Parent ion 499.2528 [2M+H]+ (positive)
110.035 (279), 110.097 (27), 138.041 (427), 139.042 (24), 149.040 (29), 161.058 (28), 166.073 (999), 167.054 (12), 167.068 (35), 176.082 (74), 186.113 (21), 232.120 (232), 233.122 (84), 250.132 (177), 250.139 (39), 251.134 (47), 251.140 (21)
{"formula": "C11H15N5O2", "smiles": "CCn1nnc2c(=O)n(CC3(O)CCC3)cnc21", "instrument": "Bruker timsTOF Pro 2", "collision_energy": "60 eV"}
